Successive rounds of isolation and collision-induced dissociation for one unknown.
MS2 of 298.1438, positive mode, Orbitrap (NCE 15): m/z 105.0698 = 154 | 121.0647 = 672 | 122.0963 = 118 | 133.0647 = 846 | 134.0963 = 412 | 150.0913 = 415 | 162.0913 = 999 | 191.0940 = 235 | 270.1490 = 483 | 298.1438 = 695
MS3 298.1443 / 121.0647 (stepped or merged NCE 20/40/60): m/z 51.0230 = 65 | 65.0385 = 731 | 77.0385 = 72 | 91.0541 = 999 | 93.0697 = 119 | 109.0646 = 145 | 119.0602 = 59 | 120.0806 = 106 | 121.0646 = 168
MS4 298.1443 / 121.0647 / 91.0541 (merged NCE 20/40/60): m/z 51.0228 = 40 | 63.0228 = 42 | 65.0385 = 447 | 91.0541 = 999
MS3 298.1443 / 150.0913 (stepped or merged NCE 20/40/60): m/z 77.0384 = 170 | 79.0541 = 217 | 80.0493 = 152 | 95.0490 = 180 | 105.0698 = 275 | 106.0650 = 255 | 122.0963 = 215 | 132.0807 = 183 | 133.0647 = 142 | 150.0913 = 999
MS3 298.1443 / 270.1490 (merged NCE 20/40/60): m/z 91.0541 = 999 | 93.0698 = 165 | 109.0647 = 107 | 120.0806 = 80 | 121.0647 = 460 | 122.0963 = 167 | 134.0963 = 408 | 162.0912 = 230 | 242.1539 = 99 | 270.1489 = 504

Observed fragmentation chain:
C18H20NO3+, minus C10H11NO2 gives C8H9O+, minus CH2O gives C7H7+
C18H20NO3+, minus C9H8O2 gives C9H12NO+
C18H20NO3+, minus CO gives C17H20NO2+
{"adduct": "[M+H-H2O]+", "formula": "C18H21NO4", "smiles": "Cc1ccccc1OCC(=O)NCC(O)(c1ccco1)C1CC1"}
